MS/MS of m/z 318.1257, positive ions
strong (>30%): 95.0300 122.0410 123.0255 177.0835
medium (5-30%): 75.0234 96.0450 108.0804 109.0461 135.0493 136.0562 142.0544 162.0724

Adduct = [M+H]+
Neutral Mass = 317.1176
Formula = C16H16FN3O3
Fragments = 177.0835 C10H10FN2+, 109.0461 C7H6F+, 95.0300 C6H4F+
Diagnostic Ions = 109.0461 = fluorobenzyl
Name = 1-{3-[5-(3-fluorophenyl)-1,3,4-oxadiazol-2-yl]-3-methylazetidin-1-yl}-2-hydroxybut-3-en-1-one
Smiles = C=CC(O)C(=O)N1CC(C)(c2nnc(-c3cccc(F)c3)o2)C1
Instrument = Bruker timsTOF Pro 2
Collision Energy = 60 eV
Ccs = 178.9
